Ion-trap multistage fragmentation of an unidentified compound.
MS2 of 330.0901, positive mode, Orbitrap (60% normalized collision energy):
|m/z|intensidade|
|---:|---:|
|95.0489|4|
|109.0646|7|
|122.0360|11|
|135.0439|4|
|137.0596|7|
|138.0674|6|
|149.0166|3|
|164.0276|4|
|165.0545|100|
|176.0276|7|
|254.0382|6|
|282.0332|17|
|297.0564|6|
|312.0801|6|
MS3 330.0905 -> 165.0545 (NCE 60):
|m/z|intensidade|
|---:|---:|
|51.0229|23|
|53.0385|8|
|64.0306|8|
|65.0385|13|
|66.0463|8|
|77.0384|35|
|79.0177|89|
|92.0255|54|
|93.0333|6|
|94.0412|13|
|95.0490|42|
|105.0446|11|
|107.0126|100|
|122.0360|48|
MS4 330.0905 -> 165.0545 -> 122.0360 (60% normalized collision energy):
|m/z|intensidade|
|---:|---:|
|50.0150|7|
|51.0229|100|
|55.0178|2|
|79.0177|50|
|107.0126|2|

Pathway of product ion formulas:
C16H16N3O3S+ -(C7H7N3S)-> C9H9O3+ -(C2H3O)-> C7H6O2+
{"adduct": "[M+H]+", "formula": "C16H15N3O3S", "smiles": "COc1ccc(C(=O)Nc2c(C)ccc3nsnc23)c(OC)c1"}
